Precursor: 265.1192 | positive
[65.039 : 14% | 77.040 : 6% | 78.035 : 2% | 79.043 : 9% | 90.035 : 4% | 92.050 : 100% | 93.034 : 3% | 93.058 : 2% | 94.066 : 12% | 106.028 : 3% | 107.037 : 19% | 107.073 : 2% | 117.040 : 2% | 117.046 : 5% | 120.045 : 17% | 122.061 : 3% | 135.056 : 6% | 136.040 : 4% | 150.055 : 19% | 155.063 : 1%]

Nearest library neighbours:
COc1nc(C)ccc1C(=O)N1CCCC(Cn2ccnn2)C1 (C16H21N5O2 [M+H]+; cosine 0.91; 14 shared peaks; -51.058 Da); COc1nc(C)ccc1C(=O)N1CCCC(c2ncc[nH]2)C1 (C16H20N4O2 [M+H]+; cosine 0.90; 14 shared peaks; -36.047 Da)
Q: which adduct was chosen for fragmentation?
[M+H]+
Which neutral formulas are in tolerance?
C11H21O5P (-2.8 ppm), C13H16N2O4 (+3.5 ppm), C11H21FN2S2 (-4.1 ppm), C13H16F4O (-6.8 ppm); 17 CHNOPSFCl formulas within 10 ppm
Which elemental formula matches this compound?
C13H16N2O4
Which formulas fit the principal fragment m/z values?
150.055 C8H8NO2+; 120.045 C7H6NO+; 107.037 C6H5NO+; 92.050 C6H6N+; 65.039 C5H5+
Structure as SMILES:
COc1nc(C)ccc1C(=O)NC1CC(C(=O)O)C1
Compound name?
(1s,3s)-3-(2-methoxy-6-methylpyridine-3-amido)cyclobutane-1-carboxylic acid
Instrument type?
Bruker timsTOF Pro 2
CE:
60 eV
